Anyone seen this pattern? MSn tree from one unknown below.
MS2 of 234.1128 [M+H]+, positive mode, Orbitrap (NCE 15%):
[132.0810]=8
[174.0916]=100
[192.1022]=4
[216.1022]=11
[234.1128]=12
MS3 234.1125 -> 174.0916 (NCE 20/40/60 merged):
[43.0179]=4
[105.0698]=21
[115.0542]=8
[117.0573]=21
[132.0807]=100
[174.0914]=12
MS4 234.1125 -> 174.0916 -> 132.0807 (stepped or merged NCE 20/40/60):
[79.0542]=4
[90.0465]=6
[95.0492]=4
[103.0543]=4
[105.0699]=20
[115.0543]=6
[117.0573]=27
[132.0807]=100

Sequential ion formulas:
C13H16NO3+ -(C2H4O2)-> C11H12NO+ -(C2H2O)-> C9H10N+
Formula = C13H15NO3
Class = Organoheterocyclic compounds / Tetrahydroisoquinolines
Smiles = CC(=O)N1CCc2ccccc2C1CC(=O)O
